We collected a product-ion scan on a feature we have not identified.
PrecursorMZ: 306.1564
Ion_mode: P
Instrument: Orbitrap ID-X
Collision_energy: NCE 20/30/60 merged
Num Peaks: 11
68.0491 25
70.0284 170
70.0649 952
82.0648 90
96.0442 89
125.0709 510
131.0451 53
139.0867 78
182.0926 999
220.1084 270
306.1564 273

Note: [M+H]+ assumed; M = 306.1564 - 1.0073 = 305.1491 Da.
10 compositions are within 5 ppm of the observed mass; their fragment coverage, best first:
C14H19N5O3 +1.1 ppm, 100%
C9H20ClN9O +3.9 ppm, 98%
C11H20FN5O4 -2.7 ppm, 92%
C12H24N3O4P -4.3 ppm, 92%
C13H24ClN3O3 -4.9 ppm, 61%
Coverage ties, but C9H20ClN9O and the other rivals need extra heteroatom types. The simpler C14H19N5O3 is right (+1.1 ppm; RDBE 8).
The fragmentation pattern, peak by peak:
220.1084 C11H14N3O2+, loss of C3H6N2O
182.0926 C8H12N3O2+, loss of C6H8N2O
125.0709 C6H9N2O+, loss of C8H11N3O2
70.0649 C4H8N+, loss of C10H12N4O3; pyrrolinium (proline/pyrrolidine immonium)
70.0284 C3H4NO+, loss of C11H16N4O2
Fragment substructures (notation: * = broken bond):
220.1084 *C(=O)N1CCC(Oc2nc(C)cc(C)n2)C1
182.0926 *C1CCN(C(=O)N2CCNC2=O)C1
125.0709 *Oc1nc(C)cc(C)n1
70.0649 *C1CCN(*)C1
What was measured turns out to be Cc1cc(C)nc(OC2CCN(C(=O)N3CCNC3=O)C2)n1, i.e. C14H19N5O3.
